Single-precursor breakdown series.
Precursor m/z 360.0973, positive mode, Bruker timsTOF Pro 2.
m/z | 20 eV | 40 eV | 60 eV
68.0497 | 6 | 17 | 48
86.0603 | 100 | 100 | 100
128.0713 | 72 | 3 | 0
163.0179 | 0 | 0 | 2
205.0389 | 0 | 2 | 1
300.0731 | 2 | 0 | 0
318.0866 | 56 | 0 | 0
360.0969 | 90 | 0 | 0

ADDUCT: [M+H]+
FRAGMENTS: 318.0866 C13H12F4N3O2+; 128.0713 C6H10NO2+; 86.0603 C4H8NO+; 68.0497 C4H6N+
FORMULA: C15H13F4N3O3
SMILES: CC(=O)N1CC(O)CC1c1nc(-c2cc(F)ccc2C(F)(F)F)no1
